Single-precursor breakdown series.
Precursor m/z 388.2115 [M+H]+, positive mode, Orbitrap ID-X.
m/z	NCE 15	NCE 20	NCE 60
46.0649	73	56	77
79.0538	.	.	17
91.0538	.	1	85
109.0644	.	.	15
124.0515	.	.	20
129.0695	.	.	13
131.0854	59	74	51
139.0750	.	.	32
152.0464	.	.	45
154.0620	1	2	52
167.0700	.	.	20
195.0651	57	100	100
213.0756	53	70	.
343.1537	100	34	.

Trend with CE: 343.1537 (C20H23O5+) dominant early, 195.0651 (C10H11O4+) dominant late.
Peak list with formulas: 343.1537 C20H23O5+, 213.0756 C10H13O5+, 195.0651 C10H11O4+, 167.0700 C9H11O3+, 154.0620 C8H10O3+, 152.0464 C8H8O3+, 139.0750 C8H11O2+, 131.0854 C10H11+. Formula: C22H29NO5. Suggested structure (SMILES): CCC(COC(=O)c1cc(OC)c(OC)c(OC)c1)(c1ccccc1)N(C)C.
